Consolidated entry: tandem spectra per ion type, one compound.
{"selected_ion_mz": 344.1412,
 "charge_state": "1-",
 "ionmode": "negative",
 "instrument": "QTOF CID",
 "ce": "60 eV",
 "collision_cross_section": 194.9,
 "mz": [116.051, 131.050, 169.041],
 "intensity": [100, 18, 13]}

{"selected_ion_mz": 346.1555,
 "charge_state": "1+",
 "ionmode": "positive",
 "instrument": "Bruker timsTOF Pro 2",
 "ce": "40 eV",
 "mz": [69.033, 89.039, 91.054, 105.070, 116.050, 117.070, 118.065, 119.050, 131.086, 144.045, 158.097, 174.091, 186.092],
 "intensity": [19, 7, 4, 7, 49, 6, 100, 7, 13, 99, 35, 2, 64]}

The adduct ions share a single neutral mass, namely 345.1485 from 344.1412 as [M-H]-, 345.1482 from 346.1555 as [M+H]+.
1. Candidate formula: C21H19N3O2
2. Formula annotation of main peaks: from the [M+H]+ precursor, 186.092 C12H12NO+; 158.097 C11H12N+; 144.045 C9H6NO+; 118.065 C8H8N+; 116.050 C8H6N+
3. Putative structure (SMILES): Cc1ccc(-c2nc(CCNC(=O)c3cc(C#N)ccc3C)co2)cc1
